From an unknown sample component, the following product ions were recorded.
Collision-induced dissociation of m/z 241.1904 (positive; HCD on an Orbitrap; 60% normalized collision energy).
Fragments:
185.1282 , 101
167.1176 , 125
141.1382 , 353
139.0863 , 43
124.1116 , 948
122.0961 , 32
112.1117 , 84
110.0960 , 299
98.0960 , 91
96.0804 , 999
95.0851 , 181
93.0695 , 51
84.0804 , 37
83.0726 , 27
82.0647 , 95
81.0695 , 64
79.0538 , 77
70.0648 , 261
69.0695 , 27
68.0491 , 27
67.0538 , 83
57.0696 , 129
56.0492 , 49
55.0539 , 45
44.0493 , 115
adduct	[M+H]+
formula	C13H24N2O2
smiles	CC(C)(C)OC(=O)N1CCC2NCCCC2C1
